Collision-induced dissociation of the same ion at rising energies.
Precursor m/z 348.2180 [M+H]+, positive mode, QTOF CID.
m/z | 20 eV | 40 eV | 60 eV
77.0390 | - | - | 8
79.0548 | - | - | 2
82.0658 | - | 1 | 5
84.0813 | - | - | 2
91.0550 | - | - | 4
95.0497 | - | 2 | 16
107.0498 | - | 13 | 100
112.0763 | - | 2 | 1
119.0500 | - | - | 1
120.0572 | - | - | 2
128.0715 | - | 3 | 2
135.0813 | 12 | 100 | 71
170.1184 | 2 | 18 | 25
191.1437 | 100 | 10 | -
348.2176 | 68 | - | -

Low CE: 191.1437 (C13H19O+) most intense. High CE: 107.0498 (C7H7O+) most intense.
Major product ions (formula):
191.1437 C13H19O+, 170.1184 C9H16NO2+, 135.0813 C9H11O+, 107.0498 C7H7O+, 95.0497 C6H7O+
Identify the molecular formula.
C20H29NO4
Give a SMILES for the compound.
CC(C)COc1ccc(C(C)(C)C(=O)N2CCC(C(=O)O)CC2)cc1
